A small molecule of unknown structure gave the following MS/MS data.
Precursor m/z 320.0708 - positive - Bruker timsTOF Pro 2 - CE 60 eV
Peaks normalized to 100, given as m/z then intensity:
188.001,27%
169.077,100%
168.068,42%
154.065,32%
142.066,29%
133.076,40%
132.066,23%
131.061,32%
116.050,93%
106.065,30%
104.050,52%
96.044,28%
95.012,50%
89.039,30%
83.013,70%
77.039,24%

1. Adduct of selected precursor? [M+H]+
2. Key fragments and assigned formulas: 133.076 C8H9N2+; 116.050 C8H6N+; 95.012 C5H3O2+
3. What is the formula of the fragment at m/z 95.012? C5H3O2+
4. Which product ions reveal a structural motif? 77.039 = phenyl
5. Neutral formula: C14H13N3O4S
6. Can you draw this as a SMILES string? CNS(=O)(=O)c1cc(C(=O)Nc2cccc3[nH]ccc23)co1
